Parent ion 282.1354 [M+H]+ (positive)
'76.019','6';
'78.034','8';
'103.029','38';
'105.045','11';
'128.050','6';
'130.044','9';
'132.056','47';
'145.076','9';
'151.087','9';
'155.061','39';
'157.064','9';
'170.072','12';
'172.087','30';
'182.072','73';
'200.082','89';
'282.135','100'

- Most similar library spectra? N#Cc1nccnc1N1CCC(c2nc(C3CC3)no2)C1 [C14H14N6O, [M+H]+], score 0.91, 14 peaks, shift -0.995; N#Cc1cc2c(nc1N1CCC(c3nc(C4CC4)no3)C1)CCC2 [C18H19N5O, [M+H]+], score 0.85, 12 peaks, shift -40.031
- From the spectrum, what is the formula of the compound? C15H15N5O
- What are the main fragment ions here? 200.082 C11H10N3O+; 172.087 C10H10N3+; 170.072 C10H8N3+; 155.061 C10H7N2+; 145.076 C9H9N2+; 132.056 C7H6N3+; 105.045 C6H5N2+; 103.029 C6H3N2+
- functional_groups: nitrile, pyridine, pyrrolidine
- Structure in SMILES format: N#Cc1cccnc1N1CCC(c2nc(C3CC3)no2)C1
- Instrument: Bruker timsTOF Pro 2
- Energy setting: stepped 20/40/60 eV
- CCS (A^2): 166.6
